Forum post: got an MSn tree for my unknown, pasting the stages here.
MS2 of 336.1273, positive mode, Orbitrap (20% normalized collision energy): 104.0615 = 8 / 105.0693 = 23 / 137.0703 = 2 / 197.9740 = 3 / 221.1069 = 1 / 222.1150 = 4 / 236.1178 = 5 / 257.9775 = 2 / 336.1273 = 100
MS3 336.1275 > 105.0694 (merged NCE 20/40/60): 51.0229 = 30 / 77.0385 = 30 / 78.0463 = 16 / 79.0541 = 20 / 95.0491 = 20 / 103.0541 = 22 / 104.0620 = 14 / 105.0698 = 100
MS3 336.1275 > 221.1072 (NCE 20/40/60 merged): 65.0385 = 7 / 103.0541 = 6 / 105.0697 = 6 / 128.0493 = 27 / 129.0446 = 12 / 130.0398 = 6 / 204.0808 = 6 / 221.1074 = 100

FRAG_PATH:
C18H18N5S+ -(C10H9N5S)-> C8H9+
How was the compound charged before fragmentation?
[M+H]+
Give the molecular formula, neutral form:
C18H17N5S
Can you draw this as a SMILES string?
Cc1ccccc1CNc1ccc(-c2nn3c(C)nnc3s2)cc1
